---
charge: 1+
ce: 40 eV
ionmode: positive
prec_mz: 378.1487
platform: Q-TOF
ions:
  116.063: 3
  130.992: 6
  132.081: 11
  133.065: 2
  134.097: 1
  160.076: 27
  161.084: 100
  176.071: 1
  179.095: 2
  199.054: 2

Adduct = [M+H]+
Formula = C18H23N3O4S
Smiles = CN(c1cccc(CCC(=O)O)c1)S(=O)(=O)c1cnn(C2CCCC2)c1
